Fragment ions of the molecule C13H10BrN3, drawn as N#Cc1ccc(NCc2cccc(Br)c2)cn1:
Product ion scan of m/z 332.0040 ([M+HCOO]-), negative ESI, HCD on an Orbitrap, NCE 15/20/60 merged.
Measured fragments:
#ProductMz	RA [%]	ion
285.9987	100	C13H9BrN3-
103.0297	4	C6H3N2-
78.9184	67	Br-
44.9977	6
